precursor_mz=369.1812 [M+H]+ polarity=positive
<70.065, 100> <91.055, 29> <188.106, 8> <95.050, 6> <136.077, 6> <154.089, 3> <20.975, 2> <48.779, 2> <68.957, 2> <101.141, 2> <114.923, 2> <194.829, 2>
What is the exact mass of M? 368.1736
Proposed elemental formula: C21H24N2O4
Please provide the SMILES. O=C(C1CCCN1C(=O)Cc1ccccc1)N1CCOC(c2ccco2)C1
MS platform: Bruker timsTOF Pro 2
Collision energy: 40 eV
Collision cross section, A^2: 256.0
